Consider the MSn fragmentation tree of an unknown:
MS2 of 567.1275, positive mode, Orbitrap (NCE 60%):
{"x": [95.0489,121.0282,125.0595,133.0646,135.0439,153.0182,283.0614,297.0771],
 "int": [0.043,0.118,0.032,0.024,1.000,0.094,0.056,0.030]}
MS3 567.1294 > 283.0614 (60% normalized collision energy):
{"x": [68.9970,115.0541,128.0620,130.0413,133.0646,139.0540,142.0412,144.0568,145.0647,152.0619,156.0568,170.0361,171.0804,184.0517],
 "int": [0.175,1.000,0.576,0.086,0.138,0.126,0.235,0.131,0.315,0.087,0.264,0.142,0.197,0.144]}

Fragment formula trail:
C32H23O10+ -(C16H12O5)-> C16H11O5+
Q: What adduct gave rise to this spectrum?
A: [M+H]+
Q: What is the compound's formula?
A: C32H22O10
Q: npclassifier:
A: Shikimates and Phenylpropanoids / Flavonoids
Q: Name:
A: Isoginkgetin
Q: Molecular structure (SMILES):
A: c1(O)cc(O)c2c(=O)cc(-c3ccc(OC)c(-c4c(O)cc(O)c5c(=O)cc(-c6ccc(OC)cc6)oc45)c3)oc2c1
